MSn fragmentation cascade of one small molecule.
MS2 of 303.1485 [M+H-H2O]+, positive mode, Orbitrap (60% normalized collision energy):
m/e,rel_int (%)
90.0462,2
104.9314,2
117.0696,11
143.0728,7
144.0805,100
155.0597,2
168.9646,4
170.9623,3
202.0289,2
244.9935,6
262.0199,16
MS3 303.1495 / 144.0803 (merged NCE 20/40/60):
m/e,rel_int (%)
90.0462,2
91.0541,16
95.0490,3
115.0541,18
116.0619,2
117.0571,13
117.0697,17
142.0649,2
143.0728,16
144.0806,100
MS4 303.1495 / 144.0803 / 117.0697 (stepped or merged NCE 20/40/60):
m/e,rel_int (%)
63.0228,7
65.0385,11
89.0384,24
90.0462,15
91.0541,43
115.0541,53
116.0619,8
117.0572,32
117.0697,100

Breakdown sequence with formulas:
C20H19N2O+, minus C10H9NO gives C10H10N+, minus CHN gives C9H9+
- what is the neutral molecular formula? C20H20N2O2
- Annotation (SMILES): O=C(CCC(=O)c1ccccc1)NCCc1c[nH]c2ccccc12
